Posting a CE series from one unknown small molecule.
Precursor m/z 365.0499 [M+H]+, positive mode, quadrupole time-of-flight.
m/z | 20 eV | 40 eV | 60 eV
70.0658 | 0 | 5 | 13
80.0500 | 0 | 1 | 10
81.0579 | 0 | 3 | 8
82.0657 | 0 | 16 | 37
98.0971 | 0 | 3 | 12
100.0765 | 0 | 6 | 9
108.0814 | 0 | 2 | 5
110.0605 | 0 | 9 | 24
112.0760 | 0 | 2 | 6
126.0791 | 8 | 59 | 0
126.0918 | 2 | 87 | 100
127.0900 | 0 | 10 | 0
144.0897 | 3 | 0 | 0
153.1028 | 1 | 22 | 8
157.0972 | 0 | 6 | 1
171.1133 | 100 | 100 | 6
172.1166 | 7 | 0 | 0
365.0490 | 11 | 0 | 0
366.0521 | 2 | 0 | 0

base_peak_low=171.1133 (C8H15N2O2+); base_peak_high=126.0918 (C7H12NO+)
1. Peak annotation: 171.1133 C8H15N2O2+; 153.1028 C8H13N2O+; 126.0918 C7H12NO+; 126.0791 C6H10N2O+; 110.0605 C6H8NO+; 98.0971 C6H12N+; 82.0657 C5H8N+; 80.0500 C5H6N+
2. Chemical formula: C14H18Cl2N2O3S
3. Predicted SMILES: C1CCC(O)(C(N)=O)CN1CC[S+]([O-])c1cc(Cl)ccc1Cl
